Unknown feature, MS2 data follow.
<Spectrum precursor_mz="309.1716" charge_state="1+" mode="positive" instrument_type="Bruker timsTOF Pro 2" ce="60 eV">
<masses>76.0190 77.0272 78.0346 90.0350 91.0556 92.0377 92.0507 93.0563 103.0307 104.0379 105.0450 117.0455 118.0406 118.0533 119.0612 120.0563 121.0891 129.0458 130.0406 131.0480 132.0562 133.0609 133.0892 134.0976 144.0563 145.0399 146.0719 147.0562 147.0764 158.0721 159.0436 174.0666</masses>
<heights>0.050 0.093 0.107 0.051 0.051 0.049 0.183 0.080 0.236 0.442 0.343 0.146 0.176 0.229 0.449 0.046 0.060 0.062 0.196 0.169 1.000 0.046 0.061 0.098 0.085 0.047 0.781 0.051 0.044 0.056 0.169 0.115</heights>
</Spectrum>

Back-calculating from [M+H]+, 309.1716 - 1.0073 yields a neutral mass of 308.1643 Da.
Taking C18H20N4O from the 25 candidates at 10 ppm (+2.0 ppm error, RDBE 11).
Breaking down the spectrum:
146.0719 C8H8N3+, loss of C10H13NO
132.0562 C7H6N3+, loss of C11H15NO
130.0406 C7H4N3+, loss of C11H17NO
119.0612 C7H7N2+, loss of C11H14N2O
118.0533 C7H6N2+, loss of C11H15N2O
105.0450 C6H5N2+, loss of C12H16N2O
104.0379 C6H4N2+, loss of C12H17N2O
103.0307 C6H3N2+, loss of C12H18N2O
92.0507 C6H6N+, loss of C12H15N3O
Conclusion: 2-[(6-cyanopyridin-3-yl)(methyl)amino]-N-(2,4,6-trimethylphenyl)acetamide, C18H20N4O, Cc1cc(C)c(NC(=O)CN(C)c2ccc(C#N)nc2)c(C)c1.
